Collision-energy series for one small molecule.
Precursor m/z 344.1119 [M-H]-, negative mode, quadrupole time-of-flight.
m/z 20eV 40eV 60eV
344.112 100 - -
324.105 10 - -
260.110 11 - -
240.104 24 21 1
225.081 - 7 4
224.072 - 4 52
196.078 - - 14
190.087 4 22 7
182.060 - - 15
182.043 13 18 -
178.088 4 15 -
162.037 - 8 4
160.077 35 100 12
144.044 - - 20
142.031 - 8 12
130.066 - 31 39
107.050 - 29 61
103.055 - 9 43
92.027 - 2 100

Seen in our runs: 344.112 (C16H17F3NO4-) tops the low-energy scan, 92.027 (C6H4O-) tops the high-energy scan.
fragments	260.110 C15H15FNO2-, 240.104 C15H14NO2-, 224.072 C14H10NO2-, 190.087 C11H12NO2-, 182.060 C12H8NO-, 182.043 C6H7F3NO2-, 160.077 C10H10NO-, 144.044 C9H6NO-
formula	C16H18F3NO4
smiles	COc1cccc(CCC(=O)N2CC(C(=O)O)C(C(F)(F)F)C2)c1
